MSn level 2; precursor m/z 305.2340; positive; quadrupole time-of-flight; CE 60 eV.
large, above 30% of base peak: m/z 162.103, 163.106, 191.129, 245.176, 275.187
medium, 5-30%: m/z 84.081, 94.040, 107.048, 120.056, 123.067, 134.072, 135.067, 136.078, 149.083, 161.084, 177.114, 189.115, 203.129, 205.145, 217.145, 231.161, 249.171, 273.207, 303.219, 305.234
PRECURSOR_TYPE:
[M+H]+
Give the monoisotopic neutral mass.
304.2263
Looking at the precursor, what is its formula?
C17H29N4O+
For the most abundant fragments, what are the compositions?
275.187 C15H23N4O+, 245.176 C14H21N4+, 217.145 C12H17N4+, 191.129 C10H15N4+, 162.103 C9H12N3+
What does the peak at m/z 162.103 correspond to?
C9H12N3+
Product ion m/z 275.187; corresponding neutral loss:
C2H6
Give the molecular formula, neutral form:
C17H28N4O
Count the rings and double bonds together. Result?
6
Notes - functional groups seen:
alcohol; aniline nitrogen; piperidine; pyrimidine
Compound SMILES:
CC(CO)C1CCN(c2ccnc(N3CCCCC3)n2)CC1
